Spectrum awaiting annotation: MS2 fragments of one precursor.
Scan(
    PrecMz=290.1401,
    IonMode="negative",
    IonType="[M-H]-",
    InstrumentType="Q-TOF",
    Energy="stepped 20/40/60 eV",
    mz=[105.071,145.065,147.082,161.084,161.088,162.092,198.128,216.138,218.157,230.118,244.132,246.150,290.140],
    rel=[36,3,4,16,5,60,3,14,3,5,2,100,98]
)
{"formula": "C16H21NO4", "smiles": "Cc1cccc(C(=O)N(CC(=O)O)C2CCOCC2)c1C"}
